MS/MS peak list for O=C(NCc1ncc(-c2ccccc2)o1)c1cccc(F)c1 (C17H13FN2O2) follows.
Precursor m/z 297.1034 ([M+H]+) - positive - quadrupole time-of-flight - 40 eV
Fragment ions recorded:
m/z (Th):
75.0235,77.0388,95.0299,103.0551,105.0343,123.0249,146.0608,158.0608
RelativeIntensity:
3,5,39,100,6,65,3,12
